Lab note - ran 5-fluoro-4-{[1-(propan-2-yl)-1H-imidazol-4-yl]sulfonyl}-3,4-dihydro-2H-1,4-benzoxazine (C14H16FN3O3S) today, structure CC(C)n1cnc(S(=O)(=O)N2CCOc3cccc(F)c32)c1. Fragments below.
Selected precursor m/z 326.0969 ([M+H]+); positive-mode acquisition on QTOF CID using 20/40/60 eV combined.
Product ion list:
tall, > 30 %: 138.035 / 153.059
medium, 5–30 %: 152.051 / 326.097
short, ≤ 5 %: 157.043 / 173.039
